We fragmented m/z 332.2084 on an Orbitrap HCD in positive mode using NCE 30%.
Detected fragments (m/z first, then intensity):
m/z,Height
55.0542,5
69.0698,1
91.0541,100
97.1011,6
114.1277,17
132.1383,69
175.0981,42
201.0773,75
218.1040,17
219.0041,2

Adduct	[M+H]+
Formula	C17H25N5O2
Smiles	CCC(CC)(CO)CNC(=O)Nc1ncn(Cc2ccccc2)n1
